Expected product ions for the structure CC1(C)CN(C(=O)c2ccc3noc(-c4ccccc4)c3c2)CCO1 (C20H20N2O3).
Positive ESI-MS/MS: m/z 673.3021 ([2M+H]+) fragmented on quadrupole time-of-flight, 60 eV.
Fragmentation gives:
HIGH	222.0553 [C14H8NO2+]
MID	337.1551 [C20H21N2O3+],250.1229
LOW	194.0610 [C13H8NO+],166.0661 [C12H8N+],266.0815 [C16H12NO3+]
